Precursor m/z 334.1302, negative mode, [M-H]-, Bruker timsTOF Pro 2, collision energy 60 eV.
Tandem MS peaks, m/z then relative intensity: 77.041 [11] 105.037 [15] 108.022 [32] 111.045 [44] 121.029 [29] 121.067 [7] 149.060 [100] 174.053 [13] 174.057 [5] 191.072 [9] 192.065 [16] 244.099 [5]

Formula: C17H21NO6
Rdbe: 8
Groups: carboxylic acid, amide, benzene ring
Smiles: O=C(O)CC1(NC(=O)c2ccc3c(c2)OCCCO3)CCOCC1
